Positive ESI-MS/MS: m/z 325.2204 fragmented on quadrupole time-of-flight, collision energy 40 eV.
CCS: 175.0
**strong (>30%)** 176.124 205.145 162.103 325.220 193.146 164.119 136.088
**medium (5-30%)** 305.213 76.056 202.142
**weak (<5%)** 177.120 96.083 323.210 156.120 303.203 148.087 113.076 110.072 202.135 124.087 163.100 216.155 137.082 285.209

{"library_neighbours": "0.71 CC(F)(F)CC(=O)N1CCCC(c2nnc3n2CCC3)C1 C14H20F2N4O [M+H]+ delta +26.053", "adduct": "[M+H]+", "formula": "C17H26F2N4", "precursor_ion": "C17H27F2N4+", "smiles": "FC1(F)CCCCC1CN1CCCC(c2nnc3n2CCC3)C1"}
